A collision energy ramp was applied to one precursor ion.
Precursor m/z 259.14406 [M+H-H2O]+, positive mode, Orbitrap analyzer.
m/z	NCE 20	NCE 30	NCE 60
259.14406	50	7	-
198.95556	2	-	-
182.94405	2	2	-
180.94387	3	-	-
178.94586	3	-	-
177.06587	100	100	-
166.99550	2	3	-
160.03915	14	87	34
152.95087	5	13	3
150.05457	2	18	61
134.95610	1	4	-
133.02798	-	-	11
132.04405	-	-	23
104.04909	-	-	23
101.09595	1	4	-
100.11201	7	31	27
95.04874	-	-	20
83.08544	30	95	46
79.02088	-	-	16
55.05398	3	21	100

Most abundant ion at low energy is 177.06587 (C9H9N2O2+); at high energy it is 55.05398 (C4H7+).
Annotate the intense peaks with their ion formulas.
177.06587 C9H9N2O2+, 160.03915 C9H6NO2+, 132.04405 C8H6NO+, 104.04909 C7H6N+, 100.11201 C6H14N+, 83.08544 C6H11+, 55.05398 C4H7+
Identify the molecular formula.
C15H20N2O3
Annotated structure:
CC(C)(O)C(C)(C)NC(=O)Cc1noc2ccccc12
